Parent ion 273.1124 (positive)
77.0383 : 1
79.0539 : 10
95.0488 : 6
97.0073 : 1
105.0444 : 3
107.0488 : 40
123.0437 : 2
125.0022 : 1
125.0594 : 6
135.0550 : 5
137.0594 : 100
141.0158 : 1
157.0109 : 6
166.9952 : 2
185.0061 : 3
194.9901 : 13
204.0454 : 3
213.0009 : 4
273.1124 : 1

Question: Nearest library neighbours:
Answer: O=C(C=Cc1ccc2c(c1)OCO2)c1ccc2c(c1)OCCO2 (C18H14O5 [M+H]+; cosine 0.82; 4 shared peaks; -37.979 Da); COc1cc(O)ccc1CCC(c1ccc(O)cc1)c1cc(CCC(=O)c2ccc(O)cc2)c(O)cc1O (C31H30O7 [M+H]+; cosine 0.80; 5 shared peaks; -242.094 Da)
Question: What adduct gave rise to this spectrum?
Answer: [M+H]+
Question: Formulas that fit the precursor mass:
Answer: C8H18ClFN4O3 (-0.1 ppm), C16H16O4 (+1.0 ppm), C13H17FO5 (-3.2 ppm); 15 CHNOPSFCl formulas within 5 ppm
Question: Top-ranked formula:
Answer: C16H16O4
Question: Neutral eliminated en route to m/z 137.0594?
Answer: C8H8O2
Question: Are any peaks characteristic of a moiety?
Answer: 107.0488 = hydroxybenzyl
Question: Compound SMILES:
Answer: COc1cc(O)ccc1CCC(=O)c1ccc(O)cc1
Question: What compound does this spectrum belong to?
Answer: Loureirin C
Question: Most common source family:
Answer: Asparagaceae
Question: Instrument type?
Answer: Orbitrap ID-X
Question: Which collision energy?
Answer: stepped or merged NCE 15/20/60
